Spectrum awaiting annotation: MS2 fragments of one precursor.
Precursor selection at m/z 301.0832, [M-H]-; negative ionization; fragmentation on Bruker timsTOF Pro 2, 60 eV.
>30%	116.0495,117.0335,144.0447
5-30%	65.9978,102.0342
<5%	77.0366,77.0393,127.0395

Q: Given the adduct [M-H]-, what is the neutral mass? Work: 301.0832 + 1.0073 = 302.0905 Da.
Elemental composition C15H14N2O5 (+0.7 ppm, RDBE 10), picked from 52 formulas within 10 ppm.
Major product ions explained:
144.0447 C9H6NO-, loss of C6H7NO4
127.0395 C6H7O3-, loss of C9H6N2O2
116.0495 C8H6N-, loss of C7H7NO5
77.0393 C6H5-, loss of C9H8N2O5
65.9978 C3NO-, loss of C12H13NO4
Pretty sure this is 4-(2-phenyl-1,3-oxazole-4-carbonyl)morpholine-3-carboxylic acid, C15H14N2O5, SMILES O=C(O)C1COCCN1C(=O)c1coc(-c2ccccc2)n1.
